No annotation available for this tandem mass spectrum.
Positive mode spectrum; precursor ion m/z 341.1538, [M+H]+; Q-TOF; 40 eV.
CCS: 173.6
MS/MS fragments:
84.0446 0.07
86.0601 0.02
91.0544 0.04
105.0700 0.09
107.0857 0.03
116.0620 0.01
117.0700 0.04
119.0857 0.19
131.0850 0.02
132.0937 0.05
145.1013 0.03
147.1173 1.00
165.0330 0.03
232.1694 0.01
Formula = C16H24N2O4S
Smiles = Cc1c(C)c(C)c(S(=O)(=O)N2CCOC(C(N)=O)C2)c(C)c1C
